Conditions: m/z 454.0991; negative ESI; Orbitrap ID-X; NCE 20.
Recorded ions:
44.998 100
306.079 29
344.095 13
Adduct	[M+HCOO]-
Candidate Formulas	C18H19NO10 (0.0 ppm), C11H20Cl2F3N7O2 (+0.3 ppm), C19H18ClF2N3O3 (+1.0 ppm), C11H22ClF2N5O5S (+2.6 ppm), C13H19ClF2N7O2P (+3.6 ppm); 92 CHNOPSFCl formulas within 5 ppm
Formula	C19H18ClF2N3O3
Fragments	44.998 CHO2-
Class	Organoheterocyclic compounds > Quinolines and derivatives > Quinoline carboxylic acids
Groups	carboxylic acid, primary amine, aniline nitrogen, benzene ring, pyridine, pyrrolidine, aryl fluoride
Smiles	NC1CN(c2c(F)cc3c(=O)c(C(=O)O)cn(C4CC4F)c3c2Cl)CC12CC2
Name	Sitafloxacin
